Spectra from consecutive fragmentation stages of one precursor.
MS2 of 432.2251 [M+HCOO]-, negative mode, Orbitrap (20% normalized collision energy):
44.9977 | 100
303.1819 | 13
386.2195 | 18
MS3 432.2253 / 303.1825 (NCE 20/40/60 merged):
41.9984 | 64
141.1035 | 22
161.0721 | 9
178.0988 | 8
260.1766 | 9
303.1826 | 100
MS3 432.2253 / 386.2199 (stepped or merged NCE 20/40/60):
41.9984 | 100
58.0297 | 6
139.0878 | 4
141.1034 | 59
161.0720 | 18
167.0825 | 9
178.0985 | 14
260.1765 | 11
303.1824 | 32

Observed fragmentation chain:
C21H30N5O5-, minus C5H7NO3 gives C16H23N4O2-
C21H30N5O5-, minus CH2O2 gives C20H28N5O3-
Neutral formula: C20H29N5O3
Putative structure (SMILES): Cn1cncc1C1C(C(=O)N2CCCC(CC(N)=O)C2)CCC(=O)N1C1CC1
